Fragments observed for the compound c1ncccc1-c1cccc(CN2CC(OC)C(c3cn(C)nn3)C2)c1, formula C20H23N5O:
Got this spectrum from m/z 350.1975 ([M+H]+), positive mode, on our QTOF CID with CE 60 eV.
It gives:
#Product m/z|Int.
80.0505|5
82.0657|3
94.0653|5
107.0607|4
115.0548|7
121.0769|4
139.0549|4
140.0620|3
141.0702|10
166.0656|8
167.0733|100
168.0804|52
Collision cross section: 189.8
